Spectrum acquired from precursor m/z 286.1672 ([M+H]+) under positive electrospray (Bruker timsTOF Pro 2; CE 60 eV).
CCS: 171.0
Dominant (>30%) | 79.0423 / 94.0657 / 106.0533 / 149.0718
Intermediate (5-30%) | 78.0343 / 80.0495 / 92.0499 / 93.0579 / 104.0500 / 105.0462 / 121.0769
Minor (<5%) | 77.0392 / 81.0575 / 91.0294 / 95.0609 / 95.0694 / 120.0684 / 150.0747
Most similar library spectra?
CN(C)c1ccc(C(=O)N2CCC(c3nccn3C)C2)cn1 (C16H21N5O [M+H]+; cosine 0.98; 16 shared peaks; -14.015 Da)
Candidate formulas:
C12H20FN5O2 (-0.6 ppm), C14H24ClN3O (-3.0 ppm), C15H19N5O (+3.4 ppm), C15H27NS2 (+5.0 ppm); 14 CHNOPSFCl formulas within 10 ppm
Which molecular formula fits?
C15H19N5O
Identify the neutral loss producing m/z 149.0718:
C7H11N3
Connectivity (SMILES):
C(=O)(Nc1cc(N(C)C)ccn1)c1ccc(N(C)C)nc1
